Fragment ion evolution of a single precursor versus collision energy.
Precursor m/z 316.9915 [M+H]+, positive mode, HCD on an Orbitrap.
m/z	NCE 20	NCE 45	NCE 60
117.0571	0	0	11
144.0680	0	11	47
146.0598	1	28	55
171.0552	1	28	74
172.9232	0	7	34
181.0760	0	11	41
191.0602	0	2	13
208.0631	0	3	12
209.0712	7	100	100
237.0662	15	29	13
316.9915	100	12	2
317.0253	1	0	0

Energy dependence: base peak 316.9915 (C14H10BrN2O2+) at low CE -> 209.0712 (C13H9N2O+) at high CE.
{"fragments": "237.0662 C14H9N2O2+; 209.0712 C13H9N2O+; 208.0631 C13H8N2O+; 191.0602 C13H7N2+; 172.9232 C5H2BrO2+; 171.0552 C10H7N2O+; 144.0680 C9H8N2+", "formula": "C14H9BrN2O2", "smiles": "O=C(Nc1cccc2ncccc12)c1ccc(Br)o1"}
